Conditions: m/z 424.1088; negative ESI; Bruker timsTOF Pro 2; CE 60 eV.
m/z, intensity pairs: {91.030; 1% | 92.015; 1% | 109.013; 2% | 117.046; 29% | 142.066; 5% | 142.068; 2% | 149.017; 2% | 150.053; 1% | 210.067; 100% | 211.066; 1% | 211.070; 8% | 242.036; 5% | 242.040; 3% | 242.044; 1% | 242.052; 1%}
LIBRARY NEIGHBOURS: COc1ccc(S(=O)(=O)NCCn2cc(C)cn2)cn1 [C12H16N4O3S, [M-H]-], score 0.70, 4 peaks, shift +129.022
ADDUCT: [M-H]-
FORMULA: C20H19N5O4S
PRECURSOR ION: C20H18N5O4S-
GROUPS: amide, lactam, imide, thioether, benzene ring, furan
SMILES: O=C(CSc1nnc(-c2ccco2)n1-c1ccccc1)NC(=O)CN1CCCC1=O
